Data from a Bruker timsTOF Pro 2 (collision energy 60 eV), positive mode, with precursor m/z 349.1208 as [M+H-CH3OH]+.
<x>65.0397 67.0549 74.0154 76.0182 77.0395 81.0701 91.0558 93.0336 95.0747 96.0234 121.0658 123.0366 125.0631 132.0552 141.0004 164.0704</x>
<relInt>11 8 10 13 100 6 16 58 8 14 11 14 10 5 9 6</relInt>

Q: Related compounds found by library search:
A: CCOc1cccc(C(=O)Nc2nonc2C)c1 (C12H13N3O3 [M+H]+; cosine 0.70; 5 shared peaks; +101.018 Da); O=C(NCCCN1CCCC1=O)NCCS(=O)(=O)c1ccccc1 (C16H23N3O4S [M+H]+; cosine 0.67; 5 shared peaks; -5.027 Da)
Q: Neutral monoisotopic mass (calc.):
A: 380.1406
Q: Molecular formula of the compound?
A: C18H24N2O5S
Q: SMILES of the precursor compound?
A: COC(=O)C1C2CCC(C2)C1NC(=O)C(C)NS(=O)(=O)c1ccccc1
